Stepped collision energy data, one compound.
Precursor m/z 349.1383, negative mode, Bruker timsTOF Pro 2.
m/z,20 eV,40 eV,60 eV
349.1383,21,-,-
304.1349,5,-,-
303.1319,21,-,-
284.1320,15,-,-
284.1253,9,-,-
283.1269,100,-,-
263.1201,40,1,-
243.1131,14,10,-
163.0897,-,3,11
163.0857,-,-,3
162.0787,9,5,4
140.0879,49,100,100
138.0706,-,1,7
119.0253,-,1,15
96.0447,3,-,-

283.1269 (C14H17F2N2O2-) is most intense at low collision energy but is overtaken by 140.0879 (C8H11FN-) at high collision energy.
{"adduct": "[M+HCOO]-", "fragments": "303.1319 C14H18F3N2O2-, 283.1269 C14H17F2N2O2-, 263.1201 C14H16FN2O2-, 243.1131 C14H15N2O2-, 140.0879 C8H11FN-, 119.0253 C6H3N2O-", "formula": "C14H19F3N2O2", "smiles": "C1(NC(=O)NCc2ccco2)CCCCC1CC(F)(F)F"}
